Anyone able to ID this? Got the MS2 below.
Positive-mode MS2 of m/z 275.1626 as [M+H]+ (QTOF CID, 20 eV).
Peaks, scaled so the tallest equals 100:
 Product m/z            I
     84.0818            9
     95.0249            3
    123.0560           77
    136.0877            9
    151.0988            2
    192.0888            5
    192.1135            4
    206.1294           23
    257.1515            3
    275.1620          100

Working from [M+H]+: M = 275.1626 - 1.0073 = 274.1553 Da.
With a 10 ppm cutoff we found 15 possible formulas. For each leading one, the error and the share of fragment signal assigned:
C10H19FN6O2 -0.1 ppm, 94%
C11H23N4O2P -2.0 ppm, 80%
C13H18N6O +4.1 ppm, 100%
C10H22N6OS -8.2 ppm, 75%
On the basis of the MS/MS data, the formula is C13H18N6O (+4.1 ppm; 8 rings and double bonds).
Given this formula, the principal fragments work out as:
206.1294 C11H16N3O+, loss of C2H3N3
192.1135 C10H14N3O+, loss of C3H5N3
136.0877 C7H10N3+, loss of C6H9N3O
123.0560 C6H7N2O+, loss of C7H12N4
84.0818 C5H10N+, loss of C8H9N5O; tetrahydropyridinium (piperidine type)
Answer: C13H18N6O, C1(c2nnc[nH]2)CCCCN1C(=O)c1ccn(CC)n1
